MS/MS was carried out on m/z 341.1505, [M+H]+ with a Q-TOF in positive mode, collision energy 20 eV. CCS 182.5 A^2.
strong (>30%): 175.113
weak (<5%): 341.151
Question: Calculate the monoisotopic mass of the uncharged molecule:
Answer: 340.1423
Question: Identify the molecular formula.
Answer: C19H20N2O4
Question: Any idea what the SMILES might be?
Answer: COc1ccc2c(c1)CCCC2CNC(=O)c1cccc(C(=O)O)n1
